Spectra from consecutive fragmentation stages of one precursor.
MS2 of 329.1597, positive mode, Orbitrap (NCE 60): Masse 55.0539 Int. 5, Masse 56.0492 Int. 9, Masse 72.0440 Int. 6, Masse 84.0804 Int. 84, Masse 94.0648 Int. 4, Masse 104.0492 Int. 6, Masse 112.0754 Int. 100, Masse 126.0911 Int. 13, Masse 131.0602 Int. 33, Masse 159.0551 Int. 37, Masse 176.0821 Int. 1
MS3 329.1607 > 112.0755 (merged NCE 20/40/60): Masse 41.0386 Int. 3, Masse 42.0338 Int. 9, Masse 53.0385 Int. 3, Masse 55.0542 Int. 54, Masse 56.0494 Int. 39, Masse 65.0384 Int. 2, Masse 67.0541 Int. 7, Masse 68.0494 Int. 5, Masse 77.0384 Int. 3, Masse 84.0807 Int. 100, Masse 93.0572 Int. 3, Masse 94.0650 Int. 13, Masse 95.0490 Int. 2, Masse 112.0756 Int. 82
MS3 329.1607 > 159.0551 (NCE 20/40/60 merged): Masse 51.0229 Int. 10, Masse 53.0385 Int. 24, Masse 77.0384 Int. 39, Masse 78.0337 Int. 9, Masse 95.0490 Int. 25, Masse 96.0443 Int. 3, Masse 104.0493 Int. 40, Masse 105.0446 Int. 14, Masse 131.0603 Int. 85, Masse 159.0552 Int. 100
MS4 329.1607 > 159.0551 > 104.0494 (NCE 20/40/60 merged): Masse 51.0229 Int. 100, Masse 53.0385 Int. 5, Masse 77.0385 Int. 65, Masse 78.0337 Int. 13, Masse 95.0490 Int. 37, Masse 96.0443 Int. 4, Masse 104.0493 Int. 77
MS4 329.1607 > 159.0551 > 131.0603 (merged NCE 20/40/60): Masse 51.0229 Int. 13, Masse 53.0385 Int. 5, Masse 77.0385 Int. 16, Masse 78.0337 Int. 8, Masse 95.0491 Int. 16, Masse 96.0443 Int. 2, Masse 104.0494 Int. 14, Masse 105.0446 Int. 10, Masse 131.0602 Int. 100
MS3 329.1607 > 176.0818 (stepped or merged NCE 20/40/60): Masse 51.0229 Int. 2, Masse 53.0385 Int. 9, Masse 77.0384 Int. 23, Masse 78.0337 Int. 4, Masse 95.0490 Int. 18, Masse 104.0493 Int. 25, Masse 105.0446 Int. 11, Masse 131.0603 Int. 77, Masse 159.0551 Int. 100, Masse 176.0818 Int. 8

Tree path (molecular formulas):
C17H21N4O3+ -(C11H11N3O2)-> C6H10NO+
C17H21N4O3+ -(C8H14N2O2)-> C9H7N2O+ -(C2HNO)-> C7H6N+
C17H21N4O3+ -(C8H14N2O2)-> C9H7N2O+ -(CO)-> C8H7N2+
C17H21N4O3+ -(C8H11NO2)-> C9H10N3O+
{"adduct": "[M+H]+", "formula": "C17H20N4O3", "smiles": "CC(=O)N1CCC(C(=O)NCc2nccnc2-c2ccco2)CC1"}
